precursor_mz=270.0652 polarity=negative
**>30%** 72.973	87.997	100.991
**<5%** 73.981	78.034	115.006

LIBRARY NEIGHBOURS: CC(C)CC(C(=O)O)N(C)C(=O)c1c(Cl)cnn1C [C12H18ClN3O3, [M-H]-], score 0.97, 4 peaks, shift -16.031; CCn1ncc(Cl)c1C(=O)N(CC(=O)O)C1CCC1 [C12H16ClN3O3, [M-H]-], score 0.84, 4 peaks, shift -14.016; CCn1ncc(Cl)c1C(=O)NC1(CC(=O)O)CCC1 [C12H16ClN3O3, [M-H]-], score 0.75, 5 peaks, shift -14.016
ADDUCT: [M-H]-
NEUTRAL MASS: 271.0724
FORMULA: C11H14ClN3O3
FRAGMENTS: 100.991 C3H2ClN2-
GROUPS: carboxylic acid; amide; piperidine; pyrazole; aryl chloride
SMILES: Cn1ncc(Cl)c1C(=O)N1CCCCC1C(=O)O
INSTRUMENT: Bruker timsTOF Pro 2
COLLISION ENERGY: 60 eV
CCS: 156.6
